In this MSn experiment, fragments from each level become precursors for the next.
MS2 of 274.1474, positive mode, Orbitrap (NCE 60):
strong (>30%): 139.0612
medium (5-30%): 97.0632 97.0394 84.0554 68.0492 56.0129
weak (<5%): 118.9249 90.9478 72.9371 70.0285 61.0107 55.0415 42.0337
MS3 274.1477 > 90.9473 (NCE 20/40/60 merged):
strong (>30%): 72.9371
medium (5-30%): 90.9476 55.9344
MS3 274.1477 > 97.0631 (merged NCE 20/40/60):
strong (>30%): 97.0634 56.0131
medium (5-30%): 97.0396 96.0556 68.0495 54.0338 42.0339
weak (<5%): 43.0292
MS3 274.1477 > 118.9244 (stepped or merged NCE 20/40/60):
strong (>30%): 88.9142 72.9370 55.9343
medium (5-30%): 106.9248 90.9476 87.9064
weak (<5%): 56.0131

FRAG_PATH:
C11H18F2N5O+ -(C7H11F2N2O)-> C4H7N3+
adduct: [M+H]+
formula: C11H17F2N5O
smiles: Cn1nncc1CNC(=O)NC1CCC(F)(F)CC1
